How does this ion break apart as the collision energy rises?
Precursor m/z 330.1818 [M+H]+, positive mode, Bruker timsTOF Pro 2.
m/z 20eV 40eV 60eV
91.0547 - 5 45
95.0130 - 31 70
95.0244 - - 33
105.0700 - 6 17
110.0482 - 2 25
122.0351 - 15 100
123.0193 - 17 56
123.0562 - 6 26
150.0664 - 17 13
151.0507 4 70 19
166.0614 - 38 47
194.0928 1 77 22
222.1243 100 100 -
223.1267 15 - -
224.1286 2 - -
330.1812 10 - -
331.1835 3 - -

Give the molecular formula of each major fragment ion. 222.1243 C11H16N3O2+; 194.0928 C9H12N3O2+; 166.0614 C7H8N3O2+; 151.0507 C7H7N2O2+; 150.0664 C7H8N3O+; 123.0562 C6H7N2O+; 123.0193 C5H3N2O2+; 110.0482 C5H6N2O+. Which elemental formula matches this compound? C18H23N3O3. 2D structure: CCN(CCOc1ccccc1C)C(=O)c1ccc(=O)n(CC)n1.
